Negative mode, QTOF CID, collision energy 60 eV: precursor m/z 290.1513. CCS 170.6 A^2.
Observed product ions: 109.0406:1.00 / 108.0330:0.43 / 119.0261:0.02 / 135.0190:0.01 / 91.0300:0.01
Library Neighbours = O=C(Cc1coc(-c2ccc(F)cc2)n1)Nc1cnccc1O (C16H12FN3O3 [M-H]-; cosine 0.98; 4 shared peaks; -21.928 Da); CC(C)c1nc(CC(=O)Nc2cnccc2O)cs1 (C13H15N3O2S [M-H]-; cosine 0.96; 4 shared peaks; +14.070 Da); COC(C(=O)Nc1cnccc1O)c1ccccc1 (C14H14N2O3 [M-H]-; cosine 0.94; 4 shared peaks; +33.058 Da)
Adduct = [M-H]-
Candidate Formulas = C15H21N3O3 (+1.0 ppm), C12H22FN3O4 (-2.9 ppm), C13H26NO4P (-4.7 ppm), C14H26ClNO3 (-5.3 ppm), C8H18FN9O2 (+6.3 ppm); 14 CHNOPSFCl formulas within 10 ppm
Formula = C15H21N3O3
Precursor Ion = C15H20N3O3-
Fragments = 109.0406 C5H5N2O-; 108.0330 C5H4N2O-
Smiles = CCCC(=O)N1CCCCC1C(=O)Nc1cnccc1O
